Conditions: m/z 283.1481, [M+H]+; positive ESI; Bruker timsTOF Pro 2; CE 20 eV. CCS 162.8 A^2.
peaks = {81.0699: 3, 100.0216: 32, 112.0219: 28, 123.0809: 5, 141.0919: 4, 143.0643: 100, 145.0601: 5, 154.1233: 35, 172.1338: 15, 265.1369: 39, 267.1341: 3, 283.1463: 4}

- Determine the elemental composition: C14H22N2O2S
- Which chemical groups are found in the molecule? amide, alcohol, thiazole
- Enter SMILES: CN(CCc1nccs1)C(=O)CC1CCCCC1O
